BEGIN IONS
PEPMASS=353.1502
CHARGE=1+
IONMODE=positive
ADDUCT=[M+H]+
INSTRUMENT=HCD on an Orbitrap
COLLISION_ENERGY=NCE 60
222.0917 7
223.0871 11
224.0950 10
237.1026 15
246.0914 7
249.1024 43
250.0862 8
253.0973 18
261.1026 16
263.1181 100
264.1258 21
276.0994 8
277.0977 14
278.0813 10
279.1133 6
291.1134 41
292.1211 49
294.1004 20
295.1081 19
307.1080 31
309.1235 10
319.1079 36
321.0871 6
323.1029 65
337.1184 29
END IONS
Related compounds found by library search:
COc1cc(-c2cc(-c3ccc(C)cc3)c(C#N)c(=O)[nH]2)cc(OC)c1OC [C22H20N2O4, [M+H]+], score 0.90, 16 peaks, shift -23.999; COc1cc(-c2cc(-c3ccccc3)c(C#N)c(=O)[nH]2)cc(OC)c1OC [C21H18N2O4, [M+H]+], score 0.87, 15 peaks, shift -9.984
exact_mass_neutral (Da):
352.1423
What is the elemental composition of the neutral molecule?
C20H20N2O4
Which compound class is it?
Phenylpyridines
Which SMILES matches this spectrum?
COc1cc(-c2cc(-c3cccc(O)c3)cnc2N)cc(OC)c1OC
